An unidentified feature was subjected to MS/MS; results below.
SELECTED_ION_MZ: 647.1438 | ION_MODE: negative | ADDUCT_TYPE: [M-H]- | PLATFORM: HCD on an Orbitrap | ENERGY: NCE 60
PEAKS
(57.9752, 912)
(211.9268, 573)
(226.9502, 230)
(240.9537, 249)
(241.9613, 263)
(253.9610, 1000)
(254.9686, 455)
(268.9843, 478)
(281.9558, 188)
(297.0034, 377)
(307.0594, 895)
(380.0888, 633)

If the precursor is [M-H]-, then M = 647.1438 + 1.0073 = 648.1511 Da.
Got 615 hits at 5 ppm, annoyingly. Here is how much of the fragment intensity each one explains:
C24H25FN10O9S 0.0 ppm, 100%
C29H34Cl2N6O3S2 0.0 ppm, 100%
C26H28ClF2N10O2PS -0.1 ppm, 100%
C28H34ClN6O4PS2 +0.3 ppm, 100%
Coverage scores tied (C29H34Cl2N6O3S2, C24H25FN10O9S); formula set to C29H34Cl2N6O3S2 (0.0 ppm, RDBE 15).
Candidate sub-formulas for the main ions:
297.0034 C11H10ClN4S2-, loss of C18H23ClN2O3
241.9613 C8H5ClN3S2-, loss of C21H28ClN3O3
So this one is Avatrombopag, C29H34Cl2N6O3S2, with SMILES O=C(Nc1nc(-c2cc(Cl)cs2)c(N2CCN(C3CCCCC3)CC2)s1)c1cnc(N2CCC(C(=O)O)CC2)c(Cl)c1.
